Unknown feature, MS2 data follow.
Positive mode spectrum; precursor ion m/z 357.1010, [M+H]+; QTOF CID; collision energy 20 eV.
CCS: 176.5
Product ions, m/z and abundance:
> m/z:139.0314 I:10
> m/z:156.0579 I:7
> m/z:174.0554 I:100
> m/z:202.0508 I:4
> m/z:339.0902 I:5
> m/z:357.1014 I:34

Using [M+H]+, the arithmetic 357.1010 - 1.0073 gives 356.0937 Da for M.
formula_candidates=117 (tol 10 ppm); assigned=C19H17ClN2O3; error=+2.7 ppm; rdbe=12
The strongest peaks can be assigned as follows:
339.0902 C19H16ClN2O2+, loss of water (H2O)
202.0508 C11H8NO3+, loss of C8H10ClN
174.0554 C10H8NO2+, loss of C9H10ClNO
156.0579 C8H11ClN+, loss of C11H7NO3
139.0314 C8H8Cl+, loss of C11H10N2O3
Best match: Cc1ccc2c(c1)C(=O)N(CC(=O)NCCc1cccc(Cl)c1)C2=O [C19H17ClN2O3]
